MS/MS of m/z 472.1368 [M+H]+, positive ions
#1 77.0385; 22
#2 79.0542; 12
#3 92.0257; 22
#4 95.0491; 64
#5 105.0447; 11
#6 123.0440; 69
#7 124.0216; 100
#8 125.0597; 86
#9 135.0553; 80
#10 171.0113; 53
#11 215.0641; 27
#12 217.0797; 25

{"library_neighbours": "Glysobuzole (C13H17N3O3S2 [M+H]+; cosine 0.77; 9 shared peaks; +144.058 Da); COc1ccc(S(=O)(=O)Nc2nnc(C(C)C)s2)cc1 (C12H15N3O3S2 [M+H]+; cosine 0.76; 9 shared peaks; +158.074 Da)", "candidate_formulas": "C12H28ClF2N7O4S2 (-1.2 ppm), C12H23Cl2F4N9O2 (+1.6 ppm), C23H25N3O4S2 (+1.9 ppm); 154 CHNOPSFCl formulas within 5 ppm", "formula": "C23H25N3O4S2", "groups": "amide; methoxy; aniline nitrogen; sulfonamide; benzene ring", "smiles": "COc1ccc(S(=O)(=O)NCCCC(=O)Nc2ccc(Sc3ccc(N)cc3)cc2)cc1", "name": "BI-6C9", "instrument": "Orbitrap ID-X", "collision_energy": "NCE 60"}
